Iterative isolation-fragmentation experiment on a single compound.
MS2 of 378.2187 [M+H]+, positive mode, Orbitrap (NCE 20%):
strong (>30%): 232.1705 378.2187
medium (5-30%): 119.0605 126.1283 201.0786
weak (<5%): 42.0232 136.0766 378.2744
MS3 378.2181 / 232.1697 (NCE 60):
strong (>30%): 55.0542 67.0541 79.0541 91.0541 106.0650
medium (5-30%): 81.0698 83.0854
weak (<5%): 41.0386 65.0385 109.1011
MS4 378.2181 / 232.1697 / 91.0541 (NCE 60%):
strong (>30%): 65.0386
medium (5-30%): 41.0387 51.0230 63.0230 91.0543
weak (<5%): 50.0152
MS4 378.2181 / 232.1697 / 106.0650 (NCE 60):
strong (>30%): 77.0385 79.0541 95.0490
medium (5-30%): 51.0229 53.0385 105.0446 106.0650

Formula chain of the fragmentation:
C23H28N3O2+, minus C8H6N2O gives C15H22NO+, minus C8H15NO gives C7H7+
C23H28N3O2+, minus C8H6N2O gives C15H22NO+, minus C8H14O gives C7H8N+
1. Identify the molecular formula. C23H27N3O2
2. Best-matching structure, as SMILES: O=C(NC1CCCCCC1CO)C(c1ccccc1)n1cnc2ccccc21
